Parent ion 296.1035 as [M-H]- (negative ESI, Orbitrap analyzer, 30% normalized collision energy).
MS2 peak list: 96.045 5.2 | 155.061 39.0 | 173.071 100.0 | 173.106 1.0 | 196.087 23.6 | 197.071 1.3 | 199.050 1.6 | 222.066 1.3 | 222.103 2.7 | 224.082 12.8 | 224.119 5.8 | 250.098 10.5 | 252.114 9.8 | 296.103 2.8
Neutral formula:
C16H15N3O3
Proposed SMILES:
O=C(O)C1CCCN1C(=O)c1ccc(-c2cncnc2)cc1
